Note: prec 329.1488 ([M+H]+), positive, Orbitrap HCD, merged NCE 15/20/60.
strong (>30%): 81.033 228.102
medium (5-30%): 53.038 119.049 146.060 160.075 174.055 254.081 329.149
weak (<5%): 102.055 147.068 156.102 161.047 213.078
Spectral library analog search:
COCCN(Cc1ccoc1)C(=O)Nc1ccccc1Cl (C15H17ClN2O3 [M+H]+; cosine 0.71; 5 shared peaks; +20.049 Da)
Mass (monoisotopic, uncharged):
328.1423
Formula:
C18H20N2O4
Ion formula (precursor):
C18H21N2O4+
Functional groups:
amide; methoxy; benzene ring; indole; furan
Write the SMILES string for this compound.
COCCN(Cc1ccoc1)C(=O)c1cc2ccc(OC)cc2[nH]1
